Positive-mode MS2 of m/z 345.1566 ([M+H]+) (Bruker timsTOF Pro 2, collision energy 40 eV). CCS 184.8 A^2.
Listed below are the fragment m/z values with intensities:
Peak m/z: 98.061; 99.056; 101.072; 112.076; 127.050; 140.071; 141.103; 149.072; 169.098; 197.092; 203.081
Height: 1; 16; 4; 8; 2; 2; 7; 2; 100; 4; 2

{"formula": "C17H20N4O4", "smiles": "COc1ccc(-c2noc(CCCC(=O)N3CCNC(=O)C3)n2)cc1"}
